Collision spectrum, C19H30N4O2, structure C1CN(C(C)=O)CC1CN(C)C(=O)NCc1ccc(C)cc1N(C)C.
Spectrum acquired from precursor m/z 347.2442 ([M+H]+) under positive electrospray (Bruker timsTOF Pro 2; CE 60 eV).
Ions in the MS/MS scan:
s, 30-100%:
132.0814 [C9H10N+], 148.1127 [C10H14N+]
m, 5-30%:
77.0394 [C6H5+], 79.0551 [C6H7+], 82.0660 [C5H8N+], 103.0551 [C8H7+], 105.0707 [C8H9+], 118.0658 [C8H8N+], 121.0903 [C8H11N+], 133.0888 [C9H11N+], 141.1031 [C7H13N2O+]
w, 0-5%:
91.0552 [C7H7+], 107.0864 [C8H11+], 117.0579 [C8H7N+], 119.0862 [C9H11+], 136.1126 [C9H14N+]
CCS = 185.3
